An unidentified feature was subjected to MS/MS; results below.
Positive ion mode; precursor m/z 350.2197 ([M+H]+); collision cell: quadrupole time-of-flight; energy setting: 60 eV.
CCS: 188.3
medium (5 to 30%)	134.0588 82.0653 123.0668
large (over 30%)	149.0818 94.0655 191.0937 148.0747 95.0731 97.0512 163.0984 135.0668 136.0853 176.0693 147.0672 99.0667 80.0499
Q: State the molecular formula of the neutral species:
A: C17H27N5O3
Q: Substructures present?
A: ester, amide
Q: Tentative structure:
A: CC1=C(C(=O)NC(C)CCC(=O)OC(C)C)C(C)n2ncnc2N1C
Q: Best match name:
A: propan-2-yl 4-({4,5,7-trimethyl-4H,7H-[1,2,4]triazolo[1,5-a]pyrimidin-6-yl}formamido)pentanoate
